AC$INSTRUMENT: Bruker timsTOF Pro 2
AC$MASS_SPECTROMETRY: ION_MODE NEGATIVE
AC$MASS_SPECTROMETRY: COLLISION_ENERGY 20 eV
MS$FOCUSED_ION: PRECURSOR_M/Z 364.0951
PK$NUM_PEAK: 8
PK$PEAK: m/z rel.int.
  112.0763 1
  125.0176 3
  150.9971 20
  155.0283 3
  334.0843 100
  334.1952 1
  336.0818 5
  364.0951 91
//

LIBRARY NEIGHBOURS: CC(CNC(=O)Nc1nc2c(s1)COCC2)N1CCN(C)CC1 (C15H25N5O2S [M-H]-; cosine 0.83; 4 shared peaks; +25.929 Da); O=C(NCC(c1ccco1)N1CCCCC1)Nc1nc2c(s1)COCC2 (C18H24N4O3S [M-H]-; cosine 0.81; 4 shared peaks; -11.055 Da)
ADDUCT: [M-H]-
NEUTRAL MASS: 365.1021
FORMULA: C14H18F3N3O3S
GROUPS: urea, morpholine, thiazole, trifluoromethyl
SMILES: CC1(C)CN(C(=O)Nc2nc3c(s2)COCC3)CC(C(F)(F)F)O1
